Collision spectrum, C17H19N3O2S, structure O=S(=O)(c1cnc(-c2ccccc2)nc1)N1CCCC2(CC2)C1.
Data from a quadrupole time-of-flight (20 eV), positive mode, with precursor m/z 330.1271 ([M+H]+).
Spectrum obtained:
picco 330.128 int. 999 | picco 227.086 int. 212 | picco 221.039 int. 192 | picco 157.077 int. 23 | picco 110.097 int. 797
picco 104.050 int. 28
Ion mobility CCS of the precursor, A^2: 181.3
